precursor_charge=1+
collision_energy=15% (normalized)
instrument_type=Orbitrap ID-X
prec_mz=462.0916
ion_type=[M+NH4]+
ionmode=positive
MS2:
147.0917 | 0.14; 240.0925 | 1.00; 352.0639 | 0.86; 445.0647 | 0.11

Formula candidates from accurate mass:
C18H21ClN2O5S2 (-0.6 ppm), C19H16F3O7P (-1.8 ppm), C11H17F5N4O5S2 (+3.9 ppm), C15H14ClFN6O7 (-4.2 ppm); 199 CHNOPSFCl formulas within 5 ppm
Molecular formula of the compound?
C18H21ClN2O5S2
Identify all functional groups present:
methoxy; aniline nitrogen; sulfonamide; benzene ring; aryl chloride
2D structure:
CCS(=O)(=O)N1CCCc2cc(NS(=O)(=O)c3cc(Cl)ccc3OC)ccc21
